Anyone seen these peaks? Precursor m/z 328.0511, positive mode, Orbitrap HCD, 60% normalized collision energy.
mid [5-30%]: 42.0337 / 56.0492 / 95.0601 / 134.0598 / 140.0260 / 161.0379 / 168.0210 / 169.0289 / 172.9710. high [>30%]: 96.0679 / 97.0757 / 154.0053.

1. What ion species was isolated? [M+H]+
2. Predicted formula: C13H14ClN3O3S
3. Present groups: aniline nitrogen, sulfonamide, benzene ring, pyrazole, aryl chloride
4. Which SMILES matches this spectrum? Cc1n[nH]c(C)c1S(=O)(=O)N1CCOc2ccc(Cl)cc21
